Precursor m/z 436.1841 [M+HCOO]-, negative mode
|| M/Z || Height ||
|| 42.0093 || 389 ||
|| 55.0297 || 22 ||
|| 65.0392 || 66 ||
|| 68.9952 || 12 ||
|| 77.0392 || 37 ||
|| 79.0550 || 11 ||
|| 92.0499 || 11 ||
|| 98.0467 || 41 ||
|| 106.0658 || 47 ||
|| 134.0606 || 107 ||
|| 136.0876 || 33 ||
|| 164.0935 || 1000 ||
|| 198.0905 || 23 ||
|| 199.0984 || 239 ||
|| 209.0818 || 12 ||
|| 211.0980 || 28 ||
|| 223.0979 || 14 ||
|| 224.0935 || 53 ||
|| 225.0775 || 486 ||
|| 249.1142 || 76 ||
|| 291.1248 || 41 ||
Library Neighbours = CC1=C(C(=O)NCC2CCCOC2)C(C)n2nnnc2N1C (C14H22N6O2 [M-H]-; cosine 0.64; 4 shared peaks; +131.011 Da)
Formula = C19H21N9O
Smiles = CC1=C(C(=O)Nc2cccc(-c3n[nH]c(C4CC4)n3)c2)C(C)n2nnnc2N1C
Instrument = Orbitrap ID-X
Collision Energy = NCE 60%
